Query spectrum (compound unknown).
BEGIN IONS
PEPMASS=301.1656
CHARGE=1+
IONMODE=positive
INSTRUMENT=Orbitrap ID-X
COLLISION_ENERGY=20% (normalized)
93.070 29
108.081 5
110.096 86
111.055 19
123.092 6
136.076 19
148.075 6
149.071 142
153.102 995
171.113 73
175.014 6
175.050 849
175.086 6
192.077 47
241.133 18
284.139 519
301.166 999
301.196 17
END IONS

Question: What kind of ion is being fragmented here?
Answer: [M+H]+
Question: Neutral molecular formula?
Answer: C16H20N4O2
Question: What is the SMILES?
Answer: Cn1cc(-c2ccoc2C(=O)N2CC3CCCC3(N)C2)cn1
Question: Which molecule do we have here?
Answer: 2-[3-(1-methyl-1H-pyrazol-4-yl)furan-2-carbonyl]-octahydrocyclopenta[c]pyrrol-3a-amine
